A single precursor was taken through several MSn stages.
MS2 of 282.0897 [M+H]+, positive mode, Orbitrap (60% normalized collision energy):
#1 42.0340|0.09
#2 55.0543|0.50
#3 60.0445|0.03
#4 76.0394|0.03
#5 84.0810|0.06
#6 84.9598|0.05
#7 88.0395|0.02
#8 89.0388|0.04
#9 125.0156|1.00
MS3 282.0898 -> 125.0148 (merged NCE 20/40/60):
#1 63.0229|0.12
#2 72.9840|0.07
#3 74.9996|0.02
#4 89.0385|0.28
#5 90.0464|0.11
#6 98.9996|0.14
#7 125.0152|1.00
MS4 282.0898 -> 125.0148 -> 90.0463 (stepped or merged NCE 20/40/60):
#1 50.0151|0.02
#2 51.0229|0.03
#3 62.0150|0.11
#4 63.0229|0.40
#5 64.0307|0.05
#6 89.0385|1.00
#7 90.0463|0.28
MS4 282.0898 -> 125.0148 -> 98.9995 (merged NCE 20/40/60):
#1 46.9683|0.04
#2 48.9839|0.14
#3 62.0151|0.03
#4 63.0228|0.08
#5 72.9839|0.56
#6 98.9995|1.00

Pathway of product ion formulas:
C14H17ClNO3+ -(C7H11NO3)-> C7H6Cl+ -(Cl)-> C7H6+
C14H17ClNO3+ -(C7H11NO3)-> C7H6Cl+ -(C2H2)-> C5H4Cl+
1. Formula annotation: C14H16ClNO3
2. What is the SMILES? O=C(O)CN(CC1CC1)C(=O)Cc1ccc(Cl)cc1
